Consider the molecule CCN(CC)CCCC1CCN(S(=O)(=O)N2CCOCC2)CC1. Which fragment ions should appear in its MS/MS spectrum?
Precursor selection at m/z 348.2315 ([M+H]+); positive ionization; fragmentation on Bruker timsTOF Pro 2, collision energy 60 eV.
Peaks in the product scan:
# m/z (Th), Rel. Int. %, Annotation
82.066, 13, C5H8N+
84.045, 14, C4H6NO+
86.060, 13, C4H8NO+
86.097, 100, C5H12N+
95.074, 7, C6H9N+
95.086, 15, C7H11+
96.081, 20, C6H10N+
110.097, 9, C7H12N+
112.113, 14, C7H14N+
124.113, 33, C8H14N+
126.128, 11, C8H16N+
142.160, 9, C9H20N+
